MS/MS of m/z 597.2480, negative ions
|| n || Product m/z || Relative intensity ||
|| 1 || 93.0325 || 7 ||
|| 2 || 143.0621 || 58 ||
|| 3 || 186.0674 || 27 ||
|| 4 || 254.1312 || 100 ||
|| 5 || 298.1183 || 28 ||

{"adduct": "[2M-H]-", "formula": "C16H17N3O3", "smiles": "c1ccccc1-n1cncc1C(=O)N1CCCC(C(=O)O)C1", "instrument": "Bruker timsTOF Pro 2", "collision_energy": "60 eV", "ccs": "233.5"}
